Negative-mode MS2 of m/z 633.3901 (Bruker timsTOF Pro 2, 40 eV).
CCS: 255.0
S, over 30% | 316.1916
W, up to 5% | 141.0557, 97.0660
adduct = [2M-H]-
neutral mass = 317.1991
formula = C19H27NO3
fragments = 316.1916 C19H26NO3-, 141.0557 C7H9O3-
rdbe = 7
smiles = CC(C)(CCC(=O)O)C(=O)N1CCC(Cc2ccccc2)CC1
name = 5-(4-benzylpiperidin-1-yl)-4,4-dimethyl-5-oxopentanoic acid
